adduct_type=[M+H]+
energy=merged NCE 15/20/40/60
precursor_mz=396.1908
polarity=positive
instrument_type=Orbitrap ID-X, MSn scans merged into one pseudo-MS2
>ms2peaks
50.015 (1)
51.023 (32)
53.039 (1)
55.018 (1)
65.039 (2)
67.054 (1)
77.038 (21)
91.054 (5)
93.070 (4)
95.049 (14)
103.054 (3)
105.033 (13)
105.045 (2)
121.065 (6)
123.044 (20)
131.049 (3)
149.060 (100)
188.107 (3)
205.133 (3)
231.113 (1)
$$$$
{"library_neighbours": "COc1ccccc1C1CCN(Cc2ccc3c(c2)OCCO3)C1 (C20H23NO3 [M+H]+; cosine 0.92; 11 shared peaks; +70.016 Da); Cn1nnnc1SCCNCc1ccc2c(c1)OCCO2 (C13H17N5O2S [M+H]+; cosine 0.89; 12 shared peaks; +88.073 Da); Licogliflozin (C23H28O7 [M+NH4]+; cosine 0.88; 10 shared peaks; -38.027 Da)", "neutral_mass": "395.1845", "formula": "C22H25N3O4", "precursor_ion": "C22H26N3O4+", "diagnostic_ions": "105.033 = benzoyl; 91.054 = benzyl/tropylium; 77.038 = phenyl", "rdbe": "12", "groups": "amide, urea, benzene ring, piperidine", "smiles": "C1CC(NC(=O)NCc2ccc3c(c2)OCCO3)CCN1C(=O)c1ccccc1"}
